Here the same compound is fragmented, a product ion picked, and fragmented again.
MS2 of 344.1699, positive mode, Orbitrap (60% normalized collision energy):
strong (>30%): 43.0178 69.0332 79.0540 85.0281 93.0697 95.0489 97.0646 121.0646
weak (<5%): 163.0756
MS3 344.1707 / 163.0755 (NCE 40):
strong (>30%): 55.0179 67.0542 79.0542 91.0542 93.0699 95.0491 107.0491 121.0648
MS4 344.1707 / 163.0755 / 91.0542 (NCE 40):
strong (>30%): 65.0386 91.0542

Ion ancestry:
C16H26NO7+, minus C6H15NO5 gives C10H11O2+
Question: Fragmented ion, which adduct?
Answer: [M+NH4]+
Question: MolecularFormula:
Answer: C16H22O7
Question: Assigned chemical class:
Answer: Organic acids and derivatives > Carboxylic acids and derivatives > Tricarboxylic acids and derivatives
Question: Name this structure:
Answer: [(4E)-7-acetyloxy-6-hydroxy-2-methyl-10-oxo-2,3,6,7,8,9-hexahydrooxecin-3-yl] (E)-but-2-enoate
Question: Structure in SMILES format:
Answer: CC=CC(=O)OC1C=CC(O)C(OC(C)=O)CCC(=O)OC1C
